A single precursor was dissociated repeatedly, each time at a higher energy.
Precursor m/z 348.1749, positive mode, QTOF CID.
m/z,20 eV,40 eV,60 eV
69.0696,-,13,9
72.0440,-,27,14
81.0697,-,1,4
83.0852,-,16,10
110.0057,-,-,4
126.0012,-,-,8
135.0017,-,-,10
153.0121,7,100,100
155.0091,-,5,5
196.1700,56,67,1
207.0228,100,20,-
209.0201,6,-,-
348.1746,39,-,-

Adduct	[M+H]+
Fragments	196.1700 C12H22NO+, 153.0121 C6H5N2OS+, 135.0017 C6H3N2S+, 83.0852 C6H11+, 72.0440 C3H6NO+, 69.0696 C5H9+
Formula	C18H25N3O2S
Smiles	O=C(CCn1cnc2sccc2c1=O)NCC1CCCCCCC1
